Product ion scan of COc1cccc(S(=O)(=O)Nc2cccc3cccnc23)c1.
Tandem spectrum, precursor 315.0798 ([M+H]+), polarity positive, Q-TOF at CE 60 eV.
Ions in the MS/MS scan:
strong (>30%): 117.0578 144.0689 [C9H8N2+]
medium (5-30%): 143.0608 [C9H7N2+]
weak (<5%): 89.0387 [C7H5+] 90.0468 [C7H6+]
